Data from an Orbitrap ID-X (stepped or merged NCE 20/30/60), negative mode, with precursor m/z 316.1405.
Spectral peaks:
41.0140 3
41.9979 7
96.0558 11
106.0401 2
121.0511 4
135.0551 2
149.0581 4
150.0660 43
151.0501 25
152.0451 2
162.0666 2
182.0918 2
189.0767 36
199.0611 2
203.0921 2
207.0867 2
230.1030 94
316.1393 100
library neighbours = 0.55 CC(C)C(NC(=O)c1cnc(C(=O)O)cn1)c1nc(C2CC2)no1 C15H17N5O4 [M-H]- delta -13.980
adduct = [M-H]-
formula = C15H19N5O3
diagnostic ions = 41.9979 = cyanate
smiles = c1(=O)nc(-n2nc(C)cc2NC(=O)COCC)[nH]c2c1CCC2
